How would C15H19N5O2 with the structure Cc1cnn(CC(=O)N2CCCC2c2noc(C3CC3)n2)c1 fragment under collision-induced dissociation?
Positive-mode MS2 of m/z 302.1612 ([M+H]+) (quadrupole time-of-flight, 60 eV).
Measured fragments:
[65.038, 3]
[68.050, 10]
[70.065, 14]
[95.061, 100]
[107.074, 2]
